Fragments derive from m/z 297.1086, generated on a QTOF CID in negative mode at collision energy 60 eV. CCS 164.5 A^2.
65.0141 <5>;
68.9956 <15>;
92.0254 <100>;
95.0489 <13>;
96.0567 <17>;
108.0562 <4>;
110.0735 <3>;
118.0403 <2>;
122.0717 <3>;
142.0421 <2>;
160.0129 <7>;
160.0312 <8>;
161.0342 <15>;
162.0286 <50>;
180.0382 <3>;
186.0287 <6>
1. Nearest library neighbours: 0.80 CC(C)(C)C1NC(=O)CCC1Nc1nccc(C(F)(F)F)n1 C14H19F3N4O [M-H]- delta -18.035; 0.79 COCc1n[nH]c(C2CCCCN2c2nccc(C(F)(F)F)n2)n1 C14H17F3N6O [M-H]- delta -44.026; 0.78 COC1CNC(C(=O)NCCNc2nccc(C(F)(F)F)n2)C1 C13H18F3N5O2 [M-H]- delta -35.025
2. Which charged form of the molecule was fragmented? [M-H]-
3. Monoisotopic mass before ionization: 298.1154
4. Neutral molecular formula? C12H13F3N6
5. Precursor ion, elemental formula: C12H12F3N6-
6. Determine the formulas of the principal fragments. 162.0286 C5H3F3N3-; 161.0342 C6H4F3N2-; 96.0567 C4H6N3-; 92.0254 C4H2N3-; 68.9956 CF3-
7. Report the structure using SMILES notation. n12c(C)nnc1CCC(Nc1nccc(C(F)(F)F)n1)C2
8. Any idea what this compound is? N-{3-methyl-5H,6H,7H,8H-[1,2,4]triazolo[4,3-a]pyridin-6-yl}-4-(trifluoromethyl)pyrimidin-2-amine
